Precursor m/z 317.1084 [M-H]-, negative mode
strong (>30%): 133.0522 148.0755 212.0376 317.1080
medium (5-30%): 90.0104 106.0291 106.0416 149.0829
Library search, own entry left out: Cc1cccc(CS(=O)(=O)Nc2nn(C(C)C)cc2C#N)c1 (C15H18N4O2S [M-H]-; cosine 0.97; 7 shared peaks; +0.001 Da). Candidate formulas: C15H18N4O2S (+2.0 ppm), C7H17ClF2N8O2 (+8.1 ppm), C18H20FO2P (-8.9 ppm), C12H20Cl2N6 (+9.5 ppm); 58 CHNOPSFCl formulas within 10 ppm. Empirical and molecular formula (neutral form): C15H18N4O2S. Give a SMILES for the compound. Cc1ccccc1CS(=O)(=O)Nc1nn(C(C)C)cc1C#N. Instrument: Bruker timsTOF Pro 2. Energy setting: stepped 20/40/60 eV. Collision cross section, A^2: 177.2.
